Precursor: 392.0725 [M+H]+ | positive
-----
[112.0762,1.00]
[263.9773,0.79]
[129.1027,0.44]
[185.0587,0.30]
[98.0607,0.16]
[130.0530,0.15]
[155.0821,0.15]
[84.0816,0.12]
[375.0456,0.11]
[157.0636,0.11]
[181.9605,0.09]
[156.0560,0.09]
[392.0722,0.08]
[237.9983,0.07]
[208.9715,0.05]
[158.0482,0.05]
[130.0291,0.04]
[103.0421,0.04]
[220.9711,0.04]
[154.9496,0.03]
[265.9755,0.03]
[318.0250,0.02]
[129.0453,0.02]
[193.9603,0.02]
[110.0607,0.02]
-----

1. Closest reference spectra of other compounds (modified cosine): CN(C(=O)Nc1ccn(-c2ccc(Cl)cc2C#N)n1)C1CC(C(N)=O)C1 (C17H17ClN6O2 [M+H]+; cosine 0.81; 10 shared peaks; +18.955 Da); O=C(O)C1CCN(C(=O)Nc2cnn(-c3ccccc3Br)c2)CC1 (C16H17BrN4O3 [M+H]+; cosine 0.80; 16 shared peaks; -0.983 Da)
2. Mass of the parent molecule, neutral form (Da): 391.0644
3. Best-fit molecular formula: C16H18BrN5O2
4. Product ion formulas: 375.0456 C16H16BrN4O2+, 263.9773 C10H7BrN3O+, 156.0560 C9H6N3+, 155.0821 C7H11N2O2+, 129.1027 C6H13N2O+, 112.0762 C6H10NO+, 98.0607 C5H8NO+, 84.0816 C5H10N+
5. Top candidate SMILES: CN(C(=O)Nc1cnn(-c2ccccc2Br)c1)C1CC(C(N)=O)C1
6. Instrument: Bruker timsTOF Pro 2
7. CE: 20/40/60 eV combined
8. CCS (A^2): 185.6
